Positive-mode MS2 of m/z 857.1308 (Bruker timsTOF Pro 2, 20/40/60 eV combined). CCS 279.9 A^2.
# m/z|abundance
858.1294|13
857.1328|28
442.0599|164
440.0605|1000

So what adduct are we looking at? [2M+Na]+
State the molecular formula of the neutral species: C20H19NO5S2
